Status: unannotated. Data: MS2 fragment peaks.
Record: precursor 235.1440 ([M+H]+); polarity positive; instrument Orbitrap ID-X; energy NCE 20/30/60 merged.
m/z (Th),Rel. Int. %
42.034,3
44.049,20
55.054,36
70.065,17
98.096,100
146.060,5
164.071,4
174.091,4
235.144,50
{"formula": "C13H18N2O2", "smiles": "CN1CCC(Nc2ccccc2C(=O)O)CC1"}
